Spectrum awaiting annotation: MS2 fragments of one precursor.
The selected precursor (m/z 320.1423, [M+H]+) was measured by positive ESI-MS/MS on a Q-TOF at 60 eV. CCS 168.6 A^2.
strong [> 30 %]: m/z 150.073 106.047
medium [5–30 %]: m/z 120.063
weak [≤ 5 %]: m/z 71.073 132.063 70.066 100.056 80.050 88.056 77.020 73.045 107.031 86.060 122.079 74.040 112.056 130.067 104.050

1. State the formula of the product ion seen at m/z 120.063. C5H8F2N+
2. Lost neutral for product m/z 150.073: C7H10N2O3
3. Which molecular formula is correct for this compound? C13H19F2N3O4
4. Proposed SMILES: COC1(c2nnc(CN3CCOCC(F)(F)C3)o2)CCOC1
